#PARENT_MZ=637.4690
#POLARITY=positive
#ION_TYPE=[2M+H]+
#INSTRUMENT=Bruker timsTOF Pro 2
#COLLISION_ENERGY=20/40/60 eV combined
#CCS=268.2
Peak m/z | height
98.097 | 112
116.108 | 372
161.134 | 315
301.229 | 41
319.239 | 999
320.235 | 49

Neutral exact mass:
318.2307
What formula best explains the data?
C19H30N2O2
Major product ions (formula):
319.239 C19H31N2O2+, 301.229 C19H29N2O+, 161.134 C12H17+, 116.108 C6H14NO+, 98.097 C6H12N+
Output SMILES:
CCC(C)(C)c1ccc(CNC(=O)N(C)CC2CC(O)C2)cc1
Compound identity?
3-[(3-hydroxycyclobutyl)methyl]-3-methyl-1-{[4-(2-methylbutan-2-yl)phenyl]methyl}urea
